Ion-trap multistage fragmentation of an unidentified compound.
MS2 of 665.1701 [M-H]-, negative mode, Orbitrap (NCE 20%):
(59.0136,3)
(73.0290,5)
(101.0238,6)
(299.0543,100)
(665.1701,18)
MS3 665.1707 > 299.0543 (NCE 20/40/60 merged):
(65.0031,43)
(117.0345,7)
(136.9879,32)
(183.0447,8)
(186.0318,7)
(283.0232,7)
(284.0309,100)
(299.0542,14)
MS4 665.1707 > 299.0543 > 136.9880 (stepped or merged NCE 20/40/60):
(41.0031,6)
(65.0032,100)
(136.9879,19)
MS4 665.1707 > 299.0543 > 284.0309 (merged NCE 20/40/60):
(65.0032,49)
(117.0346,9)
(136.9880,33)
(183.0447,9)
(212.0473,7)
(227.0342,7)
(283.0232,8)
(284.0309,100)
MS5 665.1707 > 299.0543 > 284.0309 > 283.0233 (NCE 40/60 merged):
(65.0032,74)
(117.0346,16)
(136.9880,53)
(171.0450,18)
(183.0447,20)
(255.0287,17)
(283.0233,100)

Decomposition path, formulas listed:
C30H33O17- -(C14H22O11)-> C16H11O6- -(CH3)-> C15H8O6- -(H)-> C15H7O6-
Which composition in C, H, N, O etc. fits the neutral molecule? C30H34O17. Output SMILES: COc1ccc(-c2cc(=O)c3c(O)cc(OC4OC(CO)C(O)C(O)C4OC4OC(COC(C)=O)C(O)C(O)C4O)c(O)c3o2)cc1. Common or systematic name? 7-[2-O-(6-O-Acetyl-beta-D-allopyranosyl)-beta-D-glucopyranosyloxy]-5,8-dihydroxy-4'-methoxyflavone.
